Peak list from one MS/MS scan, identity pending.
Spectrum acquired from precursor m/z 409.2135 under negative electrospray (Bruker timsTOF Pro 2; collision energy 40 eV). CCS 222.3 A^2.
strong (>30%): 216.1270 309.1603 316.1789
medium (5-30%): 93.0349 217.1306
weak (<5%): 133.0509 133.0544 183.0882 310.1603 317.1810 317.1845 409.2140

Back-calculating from [M-H]-, 409.2135 + 1.0073 yields a neutral mass of 410.2208 Da.
With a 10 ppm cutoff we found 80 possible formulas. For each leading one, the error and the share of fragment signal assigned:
C24H30N2O4 +0.5 ppm, 99%
C17H30N8O2S -1.1 ppm, 100%
C18H31N6O3P +3.0 ppm, 100%
Tied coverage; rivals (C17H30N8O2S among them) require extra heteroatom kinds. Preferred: C24H30N2O4, +0.5 ppm, RDBE 11.
Breaking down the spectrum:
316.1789 C18H24N2O3-, loss of C6H5O
309.1603 C19H21N2O2-, loss of C5H8O2 (Boc group as isobutene + CO2)
216.1270 C13H16N2O-, loss of C11H13O3
93.0349 C6H5O-, loss of C18H24N2O3
Formula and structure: C24H30N2O4; CC(C)(C)OC(=O)N1CCC(NC(=O)c2ccc(COc3ccccc3)cc2)CC1
